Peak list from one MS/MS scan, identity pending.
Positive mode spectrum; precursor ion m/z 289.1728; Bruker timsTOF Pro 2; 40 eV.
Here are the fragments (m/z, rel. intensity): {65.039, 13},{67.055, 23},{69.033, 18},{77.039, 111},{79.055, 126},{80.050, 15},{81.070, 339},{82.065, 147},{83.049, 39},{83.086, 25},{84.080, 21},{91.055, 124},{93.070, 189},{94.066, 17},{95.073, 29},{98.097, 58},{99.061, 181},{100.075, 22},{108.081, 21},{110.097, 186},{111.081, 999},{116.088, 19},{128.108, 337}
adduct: [M+H]+
neutral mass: 288.1649
precursor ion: C14H23F2N2O2+
fragments: 128.108 C7H14NO+; 111.081 C7H11O+; 110.097 C7H12N+; 99.061 C6H8F+; 82.065 C5H8N+; 81.070 C6H9+; 79.055 C6H7+; 77.039 C6H5+
formula: C14H22F2N2O2
rdbe: 4
groups: urea
smiles: O=C(NC1CCC(F)(F)CC1)NC1CC12CCOCC2
